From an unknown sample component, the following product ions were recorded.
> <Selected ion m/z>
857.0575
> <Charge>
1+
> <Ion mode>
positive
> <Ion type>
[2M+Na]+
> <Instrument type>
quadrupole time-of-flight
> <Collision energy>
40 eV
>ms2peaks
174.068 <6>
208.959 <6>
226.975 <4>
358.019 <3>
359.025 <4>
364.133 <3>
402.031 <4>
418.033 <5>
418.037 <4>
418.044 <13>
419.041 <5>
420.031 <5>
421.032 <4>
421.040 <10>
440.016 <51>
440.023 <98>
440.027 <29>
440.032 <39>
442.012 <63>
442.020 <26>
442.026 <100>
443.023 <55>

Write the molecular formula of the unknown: C18H16BrN3O4
Molecular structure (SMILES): O=C(O)CC(NC(=O)Cn1c(=O)[nH]c2ccccc21)c1ccc(Br)cc1
